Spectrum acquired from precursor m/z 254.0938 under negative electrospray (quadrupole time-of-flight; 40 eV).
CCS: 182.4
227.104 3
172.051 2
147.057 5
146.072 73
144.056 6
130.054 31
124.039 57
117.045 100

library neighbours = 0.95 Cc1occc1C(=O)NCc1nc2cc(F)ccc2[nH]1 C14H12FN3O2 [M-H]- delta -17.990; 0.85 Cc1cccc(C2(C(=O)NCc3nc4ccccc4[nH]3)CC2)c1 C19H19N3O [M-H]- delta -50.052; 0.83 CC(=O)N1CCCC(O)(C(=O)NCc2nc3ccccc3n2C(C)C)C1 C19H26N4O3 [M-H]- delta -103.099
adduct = [M-H]-
formula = C14H13N3O2
fragments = 146.072 C8H8N3-; 124.039 C6H6NO2-; 117.045 C7H5N2-
smiles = Cc1occc1C(=O)NCc1nc2ccccc2[nH]1
